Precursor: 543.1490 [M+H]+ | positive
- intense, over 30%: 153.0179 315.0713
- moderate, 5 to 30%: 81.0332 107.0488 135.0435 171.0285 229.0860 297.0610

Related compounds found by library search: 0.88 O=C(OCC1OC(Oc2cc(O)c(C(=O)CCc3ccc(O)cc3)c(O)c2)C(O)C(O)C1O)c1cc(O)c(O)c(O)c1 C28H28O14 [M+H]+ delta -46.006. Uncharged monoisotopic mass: 542.1424. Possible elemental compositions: C17H32F2N2O11S2 (+0.3 ppm), C25H28ClN6O2PS (-0.6 ppm), C27H26O12 (-1.3 ppm), C20H32Cl2F4N2O4S (+3.9 ppm); 318 CHNOPSFCl formulas within 5 ppm. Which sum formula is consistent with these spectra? C27H26O12. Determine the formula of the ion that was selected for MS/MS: C27H27O12+. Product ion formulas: 315.0713 C13H15O9+, 171.0285 C7H7O5+, 153.0179 C7H5O4+. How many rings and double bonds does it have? 15. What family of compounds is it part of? Phenylpropanoids and polyketides > Stilbenes. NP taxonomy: Shikimates and Phenylpropanoids > Stilbenoids. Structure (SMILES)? O=C(OCC1OC(Oc2ccc(C=Cc3cc(O)cc(O)c3)cc2)C(O)C(O)C1O)c1cc(O)c(O)c(O)c1. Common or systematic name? Resveratrol 4'-(6-galloylglucoside). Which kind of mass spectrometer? Orbitrap ID-X. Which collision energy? stepped or merged NCE 15/20/60.
